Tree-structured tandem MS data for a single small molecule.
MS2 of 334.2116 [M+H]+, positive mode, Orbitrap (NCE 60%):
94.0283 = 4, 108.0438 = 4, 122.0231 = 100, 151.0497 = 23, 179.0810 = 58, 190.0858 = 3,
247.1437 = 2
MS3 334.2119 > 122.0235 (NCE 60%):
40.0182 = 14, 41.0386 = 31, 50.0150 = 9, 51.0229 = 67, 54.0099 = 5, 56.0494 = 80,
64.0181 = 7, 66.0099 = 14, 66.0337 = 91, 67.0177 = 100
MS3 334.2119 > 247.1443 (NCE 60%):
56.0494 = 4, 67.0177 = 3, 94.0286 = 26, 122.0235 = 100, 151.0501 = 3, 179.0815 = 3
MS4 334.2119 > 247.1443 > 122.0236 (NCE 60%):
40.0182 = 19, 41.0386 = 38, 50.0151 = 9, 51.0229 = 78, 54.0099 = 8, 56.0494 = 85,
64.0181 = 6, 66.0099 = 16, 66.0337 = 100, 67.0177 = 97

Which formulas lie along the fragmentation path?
C18H28N3O3+ -(C12H24N2O)-> C6H4NO2+
C18H28N3O3+ -(C4H9NO)-> C14H19N2O2+ -(C8H15N)-> C6H4NO2+
formula	C18H27N3O3
smiles	O=C(NCCCN1CCOCC1)c1ccnc(OC2CCCC2)c1
